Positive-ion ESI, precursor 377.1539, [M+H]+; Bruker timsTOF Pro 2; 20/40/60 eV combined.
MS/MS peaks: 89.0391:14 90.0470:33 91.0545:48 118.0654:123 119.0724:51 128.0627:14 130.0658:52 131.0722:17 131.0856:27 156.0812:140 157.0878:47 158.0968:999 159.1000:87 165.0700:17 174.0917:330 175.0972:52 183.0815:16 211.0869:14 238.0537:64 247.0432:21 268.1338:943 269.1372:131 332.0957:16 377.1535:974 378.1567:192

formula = C19H24N2O4S
smiles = CN(C)Cc1ccc(S(=O)(=O)N2CC(O)C(Oc3ccccc3)C2)cc1
name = rac-(3R,4R)-1-{4-[(dimethylamino)methyl]benzenesulfonyl}-4-phenoxypyrrolidin-3-ol
